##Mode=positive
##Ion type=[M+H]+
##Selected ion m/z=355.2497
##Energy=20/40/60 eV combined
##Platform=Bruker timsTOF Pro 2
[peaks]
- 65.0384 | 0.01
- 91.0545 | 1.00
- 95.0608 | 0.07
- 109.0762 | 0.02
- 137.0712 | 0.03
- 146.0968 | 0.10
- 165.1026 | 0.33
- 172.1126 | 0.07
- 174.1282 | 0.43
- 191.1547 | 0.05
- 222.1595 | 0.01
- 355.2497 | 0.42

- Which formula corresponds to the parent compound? C21H30N4O
- Proposed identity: 1-benzyl-N-[(2R,3S)-2-(1-methyl-1H-pyrazol-4-yl)oxan-3-yl]piperidin-4-amine
- Structure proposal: Cn1cc(C2OCCCC2NC2CCN(Cc3ccccc3)CC2)cn1
